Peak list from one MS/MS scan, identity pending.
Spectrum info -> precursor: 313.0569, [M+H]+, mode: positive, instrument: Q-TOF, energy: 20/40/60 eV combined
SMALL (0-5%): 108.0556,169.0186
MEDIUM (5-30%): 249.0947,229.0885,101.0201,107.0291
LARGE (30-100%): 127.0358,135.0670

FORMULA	C12H10F2N4O2S
NAME	N-(4-cyano-3-methyl-1H-pyrazol-5-yl)-1-(2,4-difluorophenyl)methanesulfonamide
SMILES	Cc1n[nH]c(NS(=O)(=O)Cc2ccc(F)cc2F)c1C#N
